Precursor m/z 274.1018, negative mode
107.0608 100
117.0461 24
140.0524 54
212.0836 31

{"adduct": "[M-H]-", "neutral_mass": "275.1092", "candidate_formulas": "C14H17N3OS (-0.6 ppm), C9H20F2NO4P (-2.6 ppm), C16H18ClNO (+5.0 ppm), C14H14FN3O2 (+7.5 ppm), C8H19F2N3O3S (-8.9 ppm); 25 CHNOPSFCl formulas within 10 ppm", "formula": "C14H17N3OS", "rdbe": "8", "smiles": "[nH]1nc(C(=O)N(CC)Cc2cccs2)cc1C1CC1", "instrument": "Bruker timsTOF Pro 2", "collision_energy": "40 eV", "ccs": "169.5"}
